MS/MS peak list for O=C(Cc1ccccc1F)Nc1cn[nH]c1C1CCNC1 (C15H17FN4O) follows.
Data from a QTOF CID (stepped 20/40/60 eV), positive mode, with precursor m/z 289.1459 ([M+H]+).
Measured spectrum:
tall (30-100%)	109.045 [C7H6F+], 289.147 [C15H18FN4O+]
medium (5-30%)	124.087 [C6H10N3+], 153.114, 260.120 [C14H15FN3O+], 271.136 [C15H16FN4+]
short (0-5%)	80.050, 83.030, 97.077, 107.061, 119.061 [C7H7N2+], 136.088
